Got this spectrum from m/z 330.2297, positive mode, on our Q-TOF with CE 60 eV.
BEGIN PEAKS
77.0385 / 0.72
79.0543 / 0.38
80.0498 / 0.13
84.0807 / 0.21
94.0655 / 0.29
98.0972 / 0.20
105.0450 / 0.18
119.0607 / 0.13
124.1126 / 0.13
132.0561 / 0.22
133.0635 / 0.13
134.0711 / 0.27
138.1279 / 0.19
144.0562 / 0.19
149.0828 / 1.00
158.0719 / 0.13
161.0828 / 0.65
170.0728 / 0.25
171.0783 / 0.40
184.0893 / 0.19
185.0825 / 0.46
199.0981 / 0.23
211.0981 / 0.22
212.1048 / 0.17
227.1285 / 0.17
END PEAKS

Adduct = [M+H]+
Candidate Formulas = C16H32N3O2P (-2.4 ppm), C18H27N5O (+2.6 ppm), C18H35NS2 (+4.0 ppm); 10 CHNOPSFCl formulas within 10 ppm
Formula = C18H27N5O
Fragments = 199.0981 C11H11N4+, 185.0825 C10H9N4+, 170.0728 C10H8N3+, 161.0828 C8H9N4+, 149.0828 C7H9N4+, 134.0711 C7H8N3+, 94.0655 C6H8N+, 79.0543 C6H7+
Diagnostic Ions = 84.0807 = tetrahydropyridinium (piperidine type)
Smiles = C(N1CCCCC1)C1(O)CCN(c2nnc(C)c(C)c2C#N)CC1
Name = 3-{4-hydroxy-4-[(piperidin-1-yl)methyl]piperidin-1-yl}-5,6-dimethylpyridazine-4-carbonitrile
